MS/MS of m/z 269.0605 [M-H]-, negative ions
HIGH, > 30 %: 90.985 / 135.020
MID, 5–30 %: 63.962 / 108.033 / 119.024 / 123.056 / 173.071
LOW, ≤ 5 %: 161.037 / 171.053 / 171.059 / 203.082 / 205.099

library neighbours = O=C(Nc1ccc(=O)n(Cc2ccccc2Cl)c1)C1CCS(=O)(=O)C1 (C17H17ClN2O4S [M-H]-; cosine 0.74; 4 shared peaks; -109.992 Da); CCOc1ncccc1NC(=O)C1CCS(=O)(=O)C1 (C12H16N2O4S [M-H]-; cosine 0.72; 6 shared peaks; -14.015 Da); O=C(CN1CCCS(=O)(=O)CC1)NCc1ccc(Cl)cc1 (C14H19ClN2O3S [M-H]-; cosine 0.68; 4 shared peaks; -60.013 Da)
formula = C11H14N2O4S
fragments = 203.082 C11H11N2O2-, 173.071 C10H9N2O-, 135.020 C6H3N2O2-, 123.056 C6H7N2O-, 119.024 C6H3N2O-, 108.033 C5H4N2O-, 90.985 C2H3O2S-, 63.962 O2S-
smiles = COc1ncccc1NC(=O)C1CCS(=O)(=O)C1
instrument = Bruker timsTOF Pro 2
collision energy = 40 eV
ccs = 170.8
